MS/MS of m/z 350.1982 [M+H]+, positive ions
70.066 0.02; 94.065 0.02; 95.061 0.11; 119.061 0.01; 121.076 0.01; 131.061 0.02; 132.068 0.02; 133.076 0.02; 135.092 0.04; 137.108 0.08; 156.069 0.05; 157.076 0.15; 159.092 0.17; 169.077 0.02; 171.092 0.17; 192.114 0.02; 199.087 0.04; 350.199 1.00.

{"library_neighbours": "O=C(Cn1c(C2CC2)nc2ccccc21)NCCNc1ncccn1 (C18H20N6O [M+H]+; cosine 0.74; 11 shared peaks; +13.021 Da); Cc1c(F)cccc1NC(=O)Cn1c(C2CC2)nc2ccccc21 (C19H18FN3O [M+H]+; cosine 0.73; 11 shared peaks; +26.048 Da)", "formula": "C20H23N5O", "precursor_ion": "C20H24N5O+", "rdbe": "12", "smiles": "Cn1cc(C2CCCN2C(=O)Cn2c(C3CC3)nc3ccccc32)cn1", "instrument": "Bruker timsTOF Pro 2", "collision_energy": "stepped 20/40/60 eV", "ccs": "185.2"}
